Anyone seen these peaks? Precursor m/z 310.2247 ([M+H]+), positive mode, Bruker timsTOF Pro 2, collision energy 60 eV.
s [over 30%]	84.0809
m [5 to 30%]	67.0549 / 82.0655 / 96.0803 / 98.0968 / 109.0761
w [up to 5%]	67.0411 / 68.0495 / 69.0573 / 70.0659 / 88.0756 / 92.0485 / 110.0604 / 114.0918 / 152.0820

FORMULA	C15H27N5O2
PRECURSOR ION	C15H28N5O2+
FRAGMENTS	109.0761 C6H9N2+, 98.0968 C6H12N+, 96.0803 C6H10N+, 84.0809 C5H10N+, 82.0655 C5H8N+
DIAGNOSTIC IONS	70.0659 = pyrrolinium (proline/pyrrolidine immonium)
SMILES	C(=O)(NCCc1cnn(C)c1)N1CCC(N(C)CCO)C1C
